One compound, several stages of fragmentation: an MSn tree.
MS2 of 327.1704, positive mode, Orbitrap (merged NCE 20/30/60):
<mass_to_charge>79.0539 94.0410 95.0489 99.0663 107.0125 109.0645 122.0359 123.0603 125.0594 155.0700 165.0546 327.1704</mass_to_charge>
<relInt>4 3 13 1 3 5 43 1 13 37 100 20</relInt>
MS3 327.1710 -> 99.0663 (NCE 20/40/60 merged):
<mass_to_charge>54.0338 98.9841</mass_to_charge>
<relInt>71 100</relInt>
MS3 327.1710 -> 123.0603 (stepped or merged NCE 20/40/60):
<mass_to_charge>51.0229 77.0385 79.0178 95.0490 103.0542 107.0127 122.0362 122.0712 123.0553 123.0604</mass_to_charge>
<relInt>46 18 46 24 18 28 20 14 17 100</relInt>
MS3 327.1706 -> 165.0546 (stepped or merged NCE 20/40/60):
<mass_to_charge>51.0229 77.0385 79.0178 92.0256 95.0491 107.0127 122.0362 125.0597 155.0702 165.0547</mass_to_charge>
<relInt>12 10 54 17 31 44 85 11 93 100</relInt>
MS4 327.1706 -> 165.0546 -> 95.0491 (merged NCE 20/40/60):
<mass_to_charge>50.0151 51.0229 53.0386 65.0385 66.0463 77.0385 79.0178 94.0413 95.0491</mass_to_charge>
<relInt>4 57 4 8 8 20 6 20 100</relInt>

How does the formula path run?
C19H23N2O3+ -(C10H14N2)-> C9H9O3+ -(C3H2O2)-> C6H7O+
1. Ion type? [M+H]+
2. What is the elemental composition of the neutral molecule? C19H22N2O3
3. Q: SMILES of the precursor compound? c1ccc(NC2CCN(C(=O)c3cc(OC)cc(OC)c3)C2)cc1
4. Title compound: 1-(3,5-dimethoxybenzoyl)-N-phenylpyrrolidin-3-amine
